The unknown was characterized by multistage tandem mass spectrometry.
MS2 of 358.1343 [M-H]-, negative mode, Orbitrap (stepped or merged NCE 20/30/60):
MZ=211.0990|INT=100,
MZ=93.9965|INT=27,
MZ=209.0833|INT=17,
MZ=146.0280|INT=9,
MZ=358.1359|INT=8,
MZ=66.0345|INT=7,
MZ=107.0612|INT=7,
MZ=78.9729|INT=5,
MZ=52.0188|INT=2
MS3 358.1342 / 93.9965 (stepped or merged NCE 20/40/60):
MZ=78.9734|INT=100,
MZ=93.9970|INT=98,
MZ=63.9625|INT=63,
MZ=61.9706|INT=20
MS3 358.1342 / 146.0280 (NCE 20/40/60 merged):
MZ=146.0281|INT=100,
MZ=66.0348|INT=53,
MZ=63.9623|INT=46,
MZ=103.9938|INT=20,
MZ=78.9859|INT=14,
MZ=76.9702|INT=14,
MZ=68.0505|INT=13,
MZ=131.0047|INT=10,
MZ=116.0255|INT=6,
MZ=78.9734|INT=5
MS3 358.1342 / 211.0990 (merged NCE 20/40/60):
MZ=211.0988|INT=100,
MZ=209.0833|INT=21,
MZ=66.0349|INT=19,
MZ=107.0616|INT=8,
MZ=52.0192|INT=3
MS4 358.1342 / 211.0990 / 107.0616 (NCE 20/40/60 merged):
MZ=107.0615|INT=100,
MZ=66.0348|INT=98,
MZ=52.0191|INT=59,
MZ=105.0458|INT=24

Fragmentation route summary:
C17H20N5O2S-, minus C16H16N4 gives CH4NO2S-
C17H20N5O2S-, minus C12H12N4 gives C5H8NO2S-
C17H20N5O2S-, minus C5H9NO2S gives C12H11N4-
Formula: C17H21N5O2S
Smiles: CS(=O)(=O)NC1CC(Nc2nc(-c3cccnc3)nc3c2CCC3)C1
